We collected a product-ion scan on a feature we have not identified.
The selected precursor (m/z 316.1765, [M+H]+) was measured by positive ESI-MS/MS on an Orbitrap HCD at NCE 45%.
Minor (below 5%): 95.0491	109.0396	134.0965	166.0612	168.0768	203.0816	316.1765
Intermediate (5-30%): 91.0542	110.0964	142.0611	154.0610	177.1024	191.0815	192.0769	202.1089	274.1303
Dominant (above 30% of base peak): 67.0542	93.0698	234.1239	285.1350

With [M+H]+ as the ion type, we get M = 316.1765 - 1.0073 = 315.1692.
Entry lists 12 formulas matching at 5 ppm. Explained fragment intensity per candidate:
C16H29NOS2 +0.5 ppm, 33%
C16H21N5O2 -1.0 ppm, 100%
C11H22ClN9 +1.8 ppm, 37%
C15H25NO6 +3.3 ppm, 33%
C13H22FN5O3 -4.6 ppm, 52%
Top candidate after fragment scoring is C16H21N5O2 at -1.0 ppm with RDBE 9.
Taking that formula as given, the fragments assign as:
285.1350 C15H17N4O2+, loss of CH5N
234.1239 C12H16N3O2+, loss of C4H6N2
142.0611 C5H8N3O2+, loss of C11H14N2
93.0698 C7H9+, loss of C9H13N5O2
67.0542 C5H7+, loss of C11H15N5O2
ID: Cc1cnn(C2CC3CCC(C2)N3c2cc(=O)n(C)c(=O)[nH]2)c1  FORMULA: C16H21N5O2
